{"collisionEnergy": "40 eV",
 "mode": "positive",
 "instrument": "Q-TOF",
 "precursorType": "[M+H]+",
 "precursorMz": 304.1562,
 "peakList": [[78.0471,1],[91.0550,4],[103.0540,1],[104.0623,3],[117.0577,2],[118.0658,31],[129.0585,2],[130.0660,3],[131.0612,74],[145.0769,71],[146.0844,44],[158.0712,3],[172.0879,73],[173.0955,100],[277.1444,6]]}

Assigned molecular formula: C18H17N5
Identify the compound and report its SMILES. Cc1cc(CNc2ccc(CC#N)cc2)ccc1-n1cncn1
